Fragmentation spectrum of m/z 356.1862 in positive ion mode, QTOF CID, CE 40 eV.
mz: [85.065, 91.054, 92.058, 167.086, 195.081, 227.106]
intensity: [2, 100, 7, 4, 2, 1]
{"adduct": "[M+H]+", "neutral_mass": "355.1784", "candidate_formulas": "C21H25NO4 (+1.6 ppm), C15H26N5O3P (+4.5 ppm), C11H29N7O2S2 (-9.8 ppm); 43 CHNOPSFCl formulas within 10 ppm", "formula": "C21H25NO4", "precursor_ion": "C21H26NO4+", "groups": "amide, methoxy, benzene ring", "smiles": "COc1cc(CNC(=O)C2CCOCC2)ccc1OCc1ccccc1"}
